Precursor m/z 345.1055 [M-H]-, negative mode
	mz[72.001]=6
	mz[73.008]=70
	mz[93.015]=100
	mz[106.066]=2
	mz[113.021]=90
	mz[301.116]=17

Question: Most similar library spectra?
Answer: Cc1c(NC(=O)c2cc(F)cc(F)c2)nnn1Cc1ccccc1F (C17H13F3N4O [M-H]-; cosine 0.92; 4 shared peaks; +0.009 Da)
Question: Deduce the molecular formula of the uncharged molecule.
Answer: C18H16F2N2O3
Question: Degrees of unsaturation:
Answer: 11
Question: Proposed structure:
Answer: Cc1ccc(N2CC(CNC(=O)c3c(F)cccc3F)OC2=O)cc1
Question: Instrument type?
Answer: Orbitrap ID-X, MSn scans merged into one pseudo-MS2
Question: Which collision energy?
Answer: NCE 15/20/40/60 merged
